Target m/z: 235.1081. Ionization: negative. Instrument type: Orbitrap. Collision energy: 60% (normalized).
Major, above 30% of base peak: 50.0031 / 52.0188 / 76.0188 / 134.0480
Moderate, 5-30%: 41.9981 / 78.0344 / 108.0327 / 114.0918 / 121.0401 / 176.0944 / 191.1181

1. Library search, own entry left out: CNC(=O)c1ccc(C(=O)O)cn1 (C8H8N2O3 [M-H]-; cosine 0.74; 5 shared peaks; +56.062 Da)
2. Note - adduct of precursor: [M-H]-
3. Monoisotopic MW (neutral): 236.1161
4. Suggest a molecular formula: C12H16N2O3
5. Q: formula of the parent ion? C12H15N2O3-
6. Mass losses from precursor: CO2 (carbon dioxide) to 191.1181
7. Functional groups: carboxylic acid; amide; pyridine
8. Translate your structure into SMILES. CC(C)(C)CNC(=O)c1ccc(C(=O)O)cn1
9. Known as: 6-[(2,2-dimethylpropyl)carbamoyl]pyridine-3-carboxylic acid
